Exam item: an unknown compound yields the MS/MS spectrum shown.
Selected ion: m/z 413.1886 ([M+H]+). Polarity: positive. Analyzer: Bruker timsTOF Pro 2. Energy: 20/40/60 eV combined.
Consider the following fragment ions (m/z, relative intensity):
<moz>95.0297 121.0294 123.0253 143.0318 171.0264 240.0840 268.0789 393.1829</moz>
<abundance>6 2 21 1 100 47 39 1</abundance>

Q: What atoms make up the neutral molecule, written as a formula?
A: C20H26F2N2O5
Q: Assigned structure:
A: c1cccc(C(=O)N2CCCC2C(=O)N2CCC(O)(COC)CC2)c1OC(F)F
Q: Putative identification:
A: 1-{1-[2-(difluoromethoxy)benzoyl]pyrrolidine-2-carbonyl}-4-(methoxymethyl)piperidin-4-ol
